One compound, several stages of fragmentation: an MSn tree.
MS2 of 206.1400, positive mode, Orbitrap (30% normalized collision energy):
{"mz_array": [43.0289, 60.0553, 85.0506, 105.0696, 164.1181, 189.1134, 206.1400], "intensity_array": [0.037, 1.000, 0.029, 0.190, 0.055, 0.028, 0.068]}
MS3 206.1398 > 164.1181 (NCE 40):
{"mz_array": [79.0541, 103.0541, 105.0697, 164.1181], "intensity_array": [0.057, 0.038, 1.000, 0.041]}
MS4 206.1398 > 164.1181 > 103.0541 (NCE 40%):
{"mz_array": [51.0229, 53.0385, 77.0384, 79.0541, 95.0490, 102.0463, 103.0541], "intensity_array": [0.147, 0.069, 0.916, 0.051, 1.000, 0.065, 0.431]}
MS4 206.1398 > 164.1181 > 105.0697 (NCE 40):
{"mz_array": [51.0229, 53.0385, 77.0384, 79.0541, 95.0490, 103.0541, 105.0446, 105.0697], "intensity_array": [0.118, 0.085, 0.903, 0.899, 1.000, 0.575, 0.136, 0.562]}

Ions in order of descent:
C10H16N5+ -(CH2N2)-> C9H14N3+ -(CH7N3)-> C8H7+
C10H16N5+ -(CH2N2)-> C9H14N3+ -(CH5N3)-> C8H9+
Ion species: [M+H]+
Molecular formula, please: C10H15N5
Propose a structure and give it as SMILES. NC(N)=NC(N)=NCCc1ccccc1
Molecule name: Phenformin
